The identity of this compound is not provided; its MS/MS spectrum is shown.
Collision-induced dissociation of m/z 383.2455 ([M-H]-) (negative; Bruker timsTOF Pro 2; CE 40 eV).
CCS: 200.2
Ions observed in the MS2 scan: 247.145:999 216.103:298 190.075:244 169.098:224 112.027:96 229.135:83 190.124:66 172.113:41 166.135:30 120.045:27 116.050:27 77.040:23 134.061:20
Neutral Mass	384.2525
Fragments	247.145 C14H19N2O2-; 229.135 C14H17N2O-; 216.103 C13H14NO2-; 190.124 C12H16NO-; 190.075 C10H10N2O2-; 172.113 C12H14N-; 169.098 C8H13N2O2-; 166.135 C9H16N3-
Formula	C22H32N4O2
Smiles	CC(CC)C(NC(=O)c1ccccc1)C(=O)N(C)Cc1cc(C(C)(C)C)[nH]n1
